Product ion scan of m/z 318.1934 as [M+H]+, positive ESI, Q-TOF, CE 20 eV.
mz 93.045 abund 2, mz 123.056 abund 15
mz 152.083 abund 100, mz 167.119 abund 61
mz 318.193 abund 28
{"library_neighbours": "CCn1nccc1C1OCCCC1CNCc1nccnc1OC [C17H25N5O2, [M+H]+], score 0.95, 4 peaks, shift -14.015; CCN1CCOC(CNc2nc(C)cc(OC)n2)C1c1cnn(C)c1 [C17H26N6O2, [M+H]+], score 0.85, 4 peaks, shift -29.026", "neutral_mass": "317.1852", "formula": "C16H23N5O2", "precursor_ion": "C16H24N5O2+", "rdbe": "8", "groups": "methoxy; secondary amine; pyrazole", "name": "[(3-methoxypyrazin-2-yl)methyl]({[(2R,3S)-2-(1-methyl-1H-pyrazol-5-yl)oxan-3-yl]methyl})amine", "smiles": "Cn1nccc1C1OCCCC1CNCc1nccnc1OC"}
